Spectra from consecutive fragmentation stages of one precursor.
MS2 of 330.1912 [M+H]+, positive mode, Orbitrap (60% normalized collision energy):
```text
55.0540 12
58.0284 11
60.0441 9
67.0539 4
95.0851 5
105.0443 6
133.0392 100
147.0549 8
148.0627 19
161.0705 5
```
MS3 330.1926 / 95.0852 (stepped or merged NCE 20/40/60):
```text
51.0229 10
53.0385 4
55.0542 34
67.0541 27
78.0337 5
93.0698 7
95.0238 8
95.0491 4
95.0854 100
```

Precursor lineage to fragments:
C17H24N5O2+, minus C10H13N5O2 gives C7H11+
Determine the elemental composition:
C17H23N5O2
In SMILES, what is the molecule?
COc1ccc(-c2cn(CC(=O)NC3CCCCCC3)nn2)cn1
